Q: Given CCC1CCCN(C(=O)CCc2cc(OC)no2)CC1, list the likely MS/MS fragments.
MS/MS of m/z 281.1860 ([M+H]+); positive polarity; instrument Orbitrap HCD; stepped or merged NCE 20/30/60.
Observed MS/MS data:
41.0385(5.1)
42.0337(2.4)
55.0540(11.7)
56.0492(2.1)
57.0332(3.2)
69.0696(16.5)
83.0362(2.6)
84.0440(4.4)
94.0284(10.8)
98.0597(8.7)
98.0962(2.8)
112.0390(11.9)
122.0234(3.5)
122.0834(2.5)
126.0548(36.1)
126.1274(2.1)
128.1432(67.7)
154.0498(13.4)
154.1225(4.6)
281.1861(100.0)
